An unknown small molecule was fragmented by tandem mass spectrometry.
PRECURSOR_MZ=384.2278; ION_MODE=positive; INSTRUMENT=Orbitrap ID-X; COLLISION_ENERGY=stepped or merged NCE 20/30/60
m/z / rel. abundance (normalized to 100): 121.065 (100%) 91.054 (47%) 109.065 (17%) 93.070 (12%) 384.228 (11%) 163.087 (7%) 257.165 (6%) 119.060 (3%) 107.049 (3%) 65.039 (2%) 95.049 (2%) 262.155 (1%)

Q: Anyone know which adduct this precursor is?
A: [M+H]+
Q: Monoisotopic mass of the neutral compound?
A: 383.2209
Q: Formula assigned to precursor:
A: C22H30N3O3+
Q: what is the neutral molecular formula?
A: C22H29N3O3
Q: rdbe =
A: 10
Q: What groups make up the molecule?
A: amide, methoxy, benzene ring, pyrazole
Q: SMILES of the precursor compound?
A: COc1ccccc1CN(CC1CCCO1)C(=O)c1c2c(nn1C)CCCC2
